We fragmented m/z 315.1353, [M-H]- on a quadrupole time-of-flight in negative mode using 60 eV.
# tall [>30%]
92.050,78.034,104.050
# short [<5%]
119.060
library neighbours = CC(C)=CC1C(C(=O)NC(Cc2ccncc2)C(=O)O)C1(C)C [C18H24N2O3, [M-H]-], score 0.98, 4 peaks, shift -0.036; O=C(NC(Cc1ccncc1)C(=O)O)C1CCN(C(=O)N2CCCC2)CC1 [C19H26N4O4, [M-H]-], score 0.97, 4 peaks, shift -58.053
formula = C17H20N2O4
groups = carboxylic acid, amide, pyridine
smiles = O=C(O)C(Cc1ccncc1)NC(=O)C12CC1COC21CCC1
